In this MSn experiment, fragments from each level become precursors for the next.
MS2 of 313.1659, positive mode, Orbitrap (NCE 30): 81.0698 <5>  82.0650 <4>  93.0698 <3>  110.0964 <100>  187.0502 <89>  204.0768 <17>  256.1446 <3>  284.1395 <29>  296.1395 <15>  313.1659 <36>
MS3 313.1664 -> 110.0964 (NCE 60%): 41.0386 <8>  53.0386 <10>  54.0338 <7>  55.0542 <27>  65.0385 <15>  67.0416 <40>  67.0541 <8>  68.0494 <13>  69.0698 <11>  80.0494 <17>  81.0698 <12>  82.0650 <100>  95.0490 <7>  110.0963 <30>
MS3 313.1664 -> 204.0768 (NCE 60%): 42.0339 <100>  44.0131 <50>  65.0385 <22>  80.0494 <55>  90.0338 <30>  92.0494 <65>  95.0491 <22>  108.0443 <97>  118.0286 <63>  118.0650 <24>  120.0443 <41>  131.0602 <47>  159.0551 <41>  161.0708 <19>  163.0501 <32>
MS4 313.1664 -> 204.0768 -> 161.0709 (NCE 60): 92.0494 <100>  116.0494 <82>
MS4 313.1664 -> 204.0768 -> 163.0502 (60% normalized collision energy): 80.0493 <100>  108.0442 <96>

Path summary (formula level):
C17H21N4O2+ -(C10H9N3O2)-> C7H12N+
C17H21N4O2+ -(C7H11N)-> C10H10N3O2+ -(CHNO)-> C9H9N2O+
C17H21N4O2+ -(C7H11N)-> C10H10N3O2+ -(C2H3N)-> C8H7N2O2+
- So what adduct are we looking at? [M+H]+
- What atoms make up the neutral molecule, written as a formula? C17H20N4O2
- Any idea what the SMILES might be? Cc1nc2cc(C(=O)NC3CCNC34CCC4)ccc2c(=O)[nH]1
